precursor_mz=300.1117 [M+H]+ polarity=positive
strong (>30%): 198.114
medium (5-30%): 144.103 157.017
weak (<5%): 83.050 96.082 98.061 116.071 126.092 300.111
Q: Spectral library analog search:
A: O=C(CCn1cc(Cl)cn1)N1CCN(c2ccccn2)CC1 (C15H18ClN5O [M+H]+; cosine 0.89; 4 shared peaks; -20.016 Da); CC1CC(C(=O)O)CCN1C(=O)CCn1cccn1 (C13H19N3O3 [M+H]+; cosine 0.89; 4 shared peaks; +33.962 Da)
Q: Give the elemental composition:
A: C13H18ClN3O3
Q: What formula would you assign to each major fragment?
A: 198.114 C10H16NO3+; 157.017 C6H6ClN2O+; 144.103 C7H14NO2+; 126.092 C7H12NO+; 83.050 C5H7O+
Q: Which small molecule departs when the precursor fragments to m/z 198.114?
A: C3H3ClN2
Q: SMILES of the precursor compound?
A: O=C(CCn1cc(Cl)cn1)N1CCOCC12CCOC2
Q: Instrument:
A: Bruker timsTOF Pro 2
Q: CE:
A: stepped 20/40/60 eV
Q: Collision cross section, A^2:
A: 166.8
